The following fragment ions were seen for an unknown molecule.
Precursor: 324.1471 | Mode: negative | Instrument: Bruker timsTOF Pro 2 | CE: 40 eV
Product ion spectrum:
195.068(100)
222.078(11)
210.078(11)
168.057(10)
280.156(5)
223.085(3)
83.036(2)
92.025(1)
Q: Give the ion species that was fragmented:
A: [M-H]-
Q: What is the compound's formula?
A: C17H19N5O2
Q: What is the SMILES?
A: c1ccccc1-c1cc(NC(C(=O)O)C(C)CC)n2ncnc2n1
